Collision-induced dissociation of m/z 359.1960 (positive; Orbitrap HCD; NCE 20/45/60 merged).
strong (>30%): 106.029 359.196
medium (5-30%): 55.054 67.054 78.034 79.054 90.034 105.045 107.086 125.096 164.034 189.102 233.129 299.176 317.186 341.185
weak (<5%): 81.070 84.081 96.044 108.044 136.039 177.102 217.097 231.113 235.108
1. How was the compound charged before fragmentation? [M+H]+
2. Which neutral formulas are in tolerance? C14H27N6O3P (+1.4 ppm), C20H26N2O4 (-1.5 ppm), C21H27FN2S (+2.3 ppm), C19H29F2O2P (+3.9 ppm), C13H31FN4O2S2 (+4.1 ppm); 26 CHNOPSFCl formulas within 5 ppm
3. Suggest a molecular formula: C20H26N2O4
4. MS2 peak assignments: 317.186 C18H25N2O3+; 189.102 C11H13N2O+; 106.029 C6H4NO+; 79.054 C6H7+; 78.034 C5H4N+
5. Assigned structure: COC(=O)c1ccnc(C(=O)N2CC(C)(C)OC3(CC4CCC3C4)C2)c1
